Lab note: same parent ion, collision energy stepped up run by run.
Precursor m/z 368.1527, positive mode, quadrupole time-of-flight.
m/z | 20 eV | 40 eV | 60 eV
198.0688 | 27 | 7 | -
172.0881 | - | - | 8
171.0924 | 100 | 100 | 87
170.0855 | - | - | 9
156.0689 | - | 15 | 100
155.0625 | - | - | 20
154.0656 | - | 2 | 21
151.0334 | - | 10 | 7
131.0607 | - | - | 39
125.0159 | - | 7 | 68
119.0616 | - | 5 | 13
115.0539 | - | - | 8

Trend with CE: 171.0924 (C11H11N2+) dominant early, 156.0689 (C10H8N2+) dominant late.
Question: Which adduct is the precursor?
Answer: [M+H]+
Question: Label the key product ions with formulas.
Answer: 198.0688 C10H13ClNO+, 171.0924 C11H11N2+, 156.0689 C10H8N2+, 155.0625 C9H12Cl+, 154.0656 C11H8N+, 151.0334 C9H8Cl+, 125.0159 C7H6Cl+
Question: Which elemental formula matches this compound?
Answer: C21H22ClN3O
Question: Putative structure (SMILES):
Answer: OC(Cc1cccc(Cl)c1)CN1CC=C(c2c[nH]c3ncccc23)CC1
